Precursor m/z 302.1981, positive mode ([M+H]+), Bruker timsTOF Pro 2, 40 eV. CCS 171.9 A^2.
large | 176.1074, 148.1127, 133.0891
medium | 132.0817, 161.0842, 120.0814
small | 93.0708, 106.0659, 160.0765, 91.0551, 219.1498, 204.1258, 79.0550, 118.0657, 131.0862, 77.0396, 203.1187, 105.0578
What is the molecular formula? C16H23N5O
Which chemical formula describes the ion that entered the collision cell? C16H24N5O+
Assign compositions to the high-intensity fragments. 176.1074 C11H14NO+, 148.1127 C10H14N+, 133.0891 C9H11N+, 132.0817 C9H10N+, 120.0814 C8H10N+
Predicted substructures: amide; pyridine
Output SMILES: CCc1nc(C(C)C)ccc1C(=O)N(C)Cc1nncn1C
